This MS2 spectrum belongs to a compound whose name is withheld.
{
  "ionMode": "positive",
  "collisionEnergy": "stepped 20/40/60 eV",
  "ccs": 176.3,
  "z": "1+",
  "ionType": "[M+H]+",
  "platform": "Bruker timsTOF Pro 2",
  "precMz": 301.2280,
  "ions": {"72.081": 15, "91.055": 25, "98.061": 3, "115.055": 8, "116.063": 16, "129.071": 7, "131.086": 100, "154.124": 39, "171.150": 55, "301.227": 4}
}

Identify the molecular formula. C19H28N2O. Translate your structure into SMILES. C(C)(C)(CNC1CCc2cccc(C)c21)C(=O)N1CCCC1.
